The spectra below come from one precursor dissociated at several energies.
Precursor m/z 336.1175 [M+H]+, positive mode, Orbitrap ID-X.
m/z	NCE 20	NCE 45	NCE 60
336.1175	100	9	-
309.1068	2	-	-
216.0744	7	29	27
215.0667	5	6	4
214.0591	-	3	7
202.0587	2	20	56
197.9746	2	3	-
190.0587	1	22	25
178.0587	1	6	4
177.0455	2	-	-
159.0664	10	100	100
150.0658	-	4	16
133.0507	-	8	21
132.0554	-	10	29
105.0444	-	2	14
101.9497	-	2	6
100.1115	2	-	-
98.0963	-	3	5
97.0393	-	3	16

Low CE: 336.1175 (C14H13F3N7+) most intense. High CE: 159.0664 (C8H7N4+) most intense.
Q: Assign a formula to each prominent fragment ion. 216.0744 C9H9F3N3+, 202.0587 C8H7F3N3+, 190.0587 C7H7F3N3+, 159.0664 C8H7N4+, 133.0507 C6H5N4+, 132.0554 C7H6N3+, 105.0444 C6H5N2+. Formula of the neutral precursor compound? C14H12F3N7. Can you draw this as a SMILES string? CN(c1nccc(C(F)(F)F)n1)C1CN(c2nccnc2C#N)C1.
